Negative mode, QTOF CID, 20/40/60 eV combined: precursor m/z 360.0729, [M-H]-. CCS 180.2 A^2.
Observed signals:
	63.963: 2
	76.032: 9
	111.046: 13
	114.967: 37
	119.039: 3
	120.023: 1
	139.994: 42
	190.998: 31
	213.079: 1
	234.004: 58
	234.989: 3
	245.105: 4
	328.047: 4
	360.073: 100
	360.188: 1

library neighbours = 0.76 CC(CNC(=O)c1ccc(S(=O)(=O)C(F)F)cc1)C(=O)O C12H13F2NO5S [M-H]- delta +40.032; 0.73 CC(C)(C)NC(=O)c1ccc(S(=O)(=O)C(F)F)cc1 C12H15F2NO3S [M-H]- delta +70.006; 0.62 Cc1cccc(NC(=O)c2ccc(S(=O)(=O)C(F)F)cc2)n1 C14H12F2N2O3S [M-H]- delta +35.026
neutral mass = 361.0796
formula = C15H17F2NO5S
precursor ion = C15H16F2NO5S-
smiles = O=S(=O)(c1ccc(C(=O)NC2CCCC2C(=O)OC)cc1)C(F)F
